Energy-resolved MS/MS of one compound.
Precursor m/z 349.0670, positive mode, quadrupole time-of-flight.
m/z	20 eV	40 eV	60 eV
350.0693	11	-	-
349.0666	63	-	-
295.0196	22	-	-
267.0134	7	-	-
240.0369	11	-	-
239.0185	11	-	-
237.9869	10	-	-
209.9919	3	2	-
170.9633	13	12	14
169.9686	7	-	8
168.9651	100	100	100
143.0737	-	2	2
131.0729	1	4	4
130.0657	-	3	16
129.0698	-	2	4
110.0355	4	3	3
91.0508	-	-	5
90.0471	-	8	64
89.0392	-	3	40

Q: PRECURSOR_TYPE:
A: [M+H]+
Q: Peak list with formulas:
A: 295.0196 C11H12BrN4O+, 240.0369 C11H15BrN+, 168.9651 C7H6Br+, 90.0471 C7H6+, 89.0392 C7H5+
Q: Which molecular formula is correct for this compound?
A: C15H17BrN4O
Q: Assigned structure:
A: Cc1n[nH]nc1C(=O)N(Cc1cccc(Br)c1)CC1CC1
